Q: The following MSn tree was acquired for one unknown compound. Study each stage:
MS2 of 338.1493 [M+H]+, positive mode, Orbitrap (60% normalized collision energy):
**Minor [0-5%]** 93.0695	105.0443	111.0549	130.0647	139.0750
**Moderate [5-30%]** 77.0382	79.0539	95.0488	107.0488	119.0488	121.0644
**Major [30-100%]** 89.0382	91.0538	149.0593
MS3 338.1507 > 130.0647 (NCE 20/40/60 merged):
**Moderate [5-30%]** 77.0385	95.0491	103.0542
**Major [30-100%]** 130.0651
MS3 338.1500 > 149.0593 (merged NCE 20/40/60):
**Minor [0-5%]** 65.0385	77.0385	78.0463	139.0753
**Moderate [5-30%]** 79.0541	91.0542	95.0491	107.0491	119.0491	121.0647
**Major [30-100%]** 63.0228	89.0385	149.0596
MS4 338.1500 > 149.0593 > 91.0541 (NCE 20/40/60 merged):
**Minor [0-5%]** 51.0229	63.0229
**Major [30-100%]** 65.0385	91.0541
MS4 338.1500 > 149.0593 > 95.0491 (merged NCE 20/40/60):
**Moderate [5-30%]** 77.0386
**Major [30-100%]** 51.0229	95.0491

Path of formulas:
C19H20N3O3+ -(C10H12N2O3)-> C9H8N+
C19H20N3O3+ -(C10H11N3O)-> C9H9O2+ -(C2H2O2)-> C7H7+
C19H20N3O3+ -(C10H11N3O)-> C9H9O2+ -(C3H2O)-> C6H7O+
Top-ranked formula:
C19H19N3O3
Annotation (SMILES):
c1c(COC)cccc1C(=O)N(C)Cc1nc(=O)c2ccccc2[nH]1
State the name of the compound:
3-(methoxymethyl)-N-methyl-N-[(4-oxo-3,4-dihydroquinazolin-2-yl)methyl]benzamide
